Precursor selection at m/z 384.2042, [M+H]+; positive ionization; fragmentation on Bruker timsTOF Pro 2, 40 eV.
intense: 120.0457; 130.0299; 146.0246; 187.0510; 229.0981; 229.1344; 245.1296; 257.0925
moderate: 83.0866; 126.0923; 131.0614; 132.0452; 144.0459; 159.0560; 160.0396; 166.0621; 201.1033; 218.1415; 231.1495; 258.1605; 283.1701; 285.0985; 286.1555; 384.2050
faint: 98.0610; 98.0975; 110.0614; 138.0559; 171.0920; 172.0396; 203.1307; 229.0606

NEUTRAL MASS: 383.1957
FRAGMENTS: 245.1296 C14H17N2O2+; 229.1344 C14H17N2O+; 130.0299 C8H4NO+
FORMULA: C20H25N5O3
RDBE: 11
GROUPS: amide; benzene ring; piperidine
SMILES: CC1CCN(C(=O)c2ccc(NC(=O)c3cn(C4CCOC4)nn3)cc2)CC1
